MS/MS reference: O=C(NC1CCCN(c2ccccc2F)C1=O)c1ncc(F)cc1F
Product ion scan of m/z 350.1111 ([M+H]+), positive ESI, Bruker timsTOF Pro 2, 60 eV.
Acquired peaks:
mz | norm. int. % | annotation
95.029 | 16 | C6H4F+
114.016 | 55 | 
122.041 | 80 | C7H5FN+
124.056 | 12 | 
142.010 | 7 | C6H2F2NO+
149.065 | 4 | 
162.072 | 8 | 
164.087 | 100 | C10H11FN+
Collision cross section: 174.9
